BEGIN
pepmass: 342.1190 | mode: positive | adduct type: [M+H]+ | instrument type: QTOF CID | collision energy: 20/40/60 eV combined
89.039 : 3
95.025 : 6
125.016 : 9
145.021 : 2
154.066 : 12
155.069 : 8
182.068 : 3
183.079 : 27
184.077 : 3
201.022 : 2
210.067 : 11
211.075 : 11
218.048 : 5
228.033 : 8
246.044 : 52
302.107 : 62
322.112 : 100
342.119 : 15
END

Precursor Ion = C16H19ClF2N3O+
Formula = C16H18ClF2N3O
Rdbe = 8
Smiles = Cc1cc(Cl)ccc1NC(=O)c1nn(CC(C)C)cc1C(F)F
Name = N-(4-chloro-2-methylphenyl)-4-(difluoromethyl)-1-(2-methylpropyl)-1H-pyrazole-3-carboxamide
